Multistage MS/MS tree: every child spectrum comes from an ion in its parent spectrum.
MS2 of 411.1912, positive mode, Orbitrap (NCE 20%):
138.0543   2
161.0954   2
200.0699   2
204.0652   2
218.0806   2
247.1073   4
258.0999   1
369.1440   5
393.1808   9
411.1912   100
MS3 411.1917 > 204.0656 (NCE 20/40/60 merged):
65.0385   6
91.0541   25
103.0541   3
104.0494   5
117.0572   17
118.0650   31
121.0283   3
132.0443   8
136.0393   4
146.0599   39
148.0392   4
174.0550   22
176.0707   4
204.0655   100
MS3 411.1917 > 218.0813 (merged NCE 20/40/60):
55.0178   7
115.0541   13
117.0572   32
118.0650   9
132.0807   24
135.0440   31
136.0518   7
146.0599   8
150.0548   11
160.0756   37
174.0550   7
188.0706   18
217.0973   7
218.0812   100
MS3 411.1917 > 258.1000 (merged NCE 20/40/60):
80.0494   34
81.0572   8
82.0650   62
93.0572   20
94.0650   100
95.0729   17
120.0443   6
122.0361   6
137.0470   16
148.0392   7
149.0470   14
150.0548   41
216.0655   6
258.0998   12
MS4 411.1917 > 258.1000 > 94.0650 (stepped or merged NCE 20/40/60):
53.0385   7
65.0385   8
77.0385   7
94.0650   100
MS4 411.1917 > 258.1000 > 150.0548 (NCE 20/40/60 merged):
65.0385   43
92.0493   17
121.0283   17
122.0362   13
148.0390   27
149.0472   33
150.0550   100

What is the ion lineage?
C23H27N2O5+ -(C12H17NO2)-> C11H10NO3+
C23H27N2O5+ -(C11H15NO2)-> C12H12NO3+
C23H27N2O5+ -(C9H13O2)-> C14H14N2O3+ -(C8H6NO3)-> C6H8N+
C23H27N2O5+ -(C9H13O2)-> C14H14N2O3+ -(C6H6NO)-> C8H8NO2+
{"adduct": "[M+H]+", "formula": "C23H26N2O5", "smiles": "CC(C)c1ccc(OCC(=O)NCC2CC(=O)N(c3ccc4c(c3)OCO4)C2)cc1"}
